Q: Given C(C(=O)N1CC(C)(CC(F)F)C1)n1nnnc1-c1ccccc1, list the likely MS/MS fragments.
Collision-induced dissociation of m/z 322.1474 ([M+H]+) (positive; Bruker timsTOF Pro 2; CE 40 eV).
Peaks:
77.0395:4 79.0551:5 99.0616:6[C6H8F+] 104.0503:23 148.0941:100[C7H12F2N+] 176.0890:12[C8H12F2NO+]
Collision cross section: 173.2
